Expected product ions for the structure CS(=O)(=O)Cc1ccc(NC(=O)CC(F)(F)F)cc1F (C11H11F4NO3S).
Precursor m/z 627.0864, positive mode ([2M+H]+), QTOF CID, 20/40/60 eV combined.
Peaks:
intense, over 30%: 234.054
moderate, 5 to 30%: 124.057 / 125.040
